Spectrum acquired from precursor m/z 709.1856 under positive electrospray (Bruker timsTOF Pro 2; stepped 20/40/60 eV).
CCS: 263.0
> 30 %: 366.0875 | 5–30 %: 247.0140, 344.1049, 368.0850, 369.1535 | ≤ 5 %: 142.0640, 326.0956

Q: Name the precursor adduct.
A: [2M+Na]+
Q: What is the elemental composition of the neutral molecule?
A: C19H18ClNO3
Q: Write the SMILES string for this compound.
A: CC(CC(=O)N1Cc2ccccc2C1)(C(=O)O)c1ccc(Cl)cc1
